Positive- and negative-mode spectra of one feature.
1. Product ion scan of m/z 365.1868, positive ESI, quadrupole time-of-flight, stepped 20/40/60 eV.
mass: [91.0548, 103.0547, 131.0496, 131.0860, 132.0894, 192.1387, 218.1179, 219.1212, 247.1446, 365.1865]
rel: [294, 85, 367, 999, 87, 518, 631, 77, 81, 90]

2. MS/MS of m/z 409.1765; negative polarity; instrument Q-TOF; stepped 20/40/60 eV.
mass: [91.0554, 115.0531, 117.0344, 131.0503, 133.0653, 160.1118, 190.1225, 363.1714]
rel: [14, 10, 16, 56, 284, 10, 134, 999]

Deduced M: 364.1795 from 365.1868 as [M+H]+, 364.1783 from 409.1765 as [M+HCOO]-.
{"formula": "C22H24N2O3", "fragments": "from the [M+H]+ precursor, 218.1179 C13H16NO2+, 192.1387 C12H18NO+, 131.0860 C10H11+, 131.0496 C9H7O+, 91.0548 C7H7+", "smiles": "C1C(CCc2ccccc2)OCCN1C(=O)NCc1coc2ccccc12"}
